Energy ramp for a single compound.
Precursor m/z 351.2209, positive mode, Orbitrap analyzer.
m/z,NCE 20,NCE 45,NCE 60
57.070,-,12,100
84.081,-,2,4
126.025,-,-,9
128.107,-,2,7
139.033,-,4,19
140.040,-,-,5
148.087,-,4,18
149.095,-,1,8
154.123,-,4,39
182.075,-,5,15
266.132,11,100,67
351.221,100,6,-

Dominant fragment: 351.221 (C18H31N4OS+) at low energy, 57.070 (C4H9+) at high energy.
adduct	[M+H]+
fragments	266.132 C13H20N3OS+; 182.075 C8H12N3S+; 154.123 C9H16NO+; 139.033 C6H7N2S+; 57.070 C4H9+
formula	C18H30N4OS
smiles	CC(C)(C)C(=O)N1CCN(c2nc(CN3CCCCC3)cs2)CC1
name	2,2-DIMETHYL-1-(4-{4-[(PIPERIDIN-1-YL)METHYL]-1,3-THIAZOL-2-YL}PIPERAZIN-1-YL)PROPAN-1-ONE
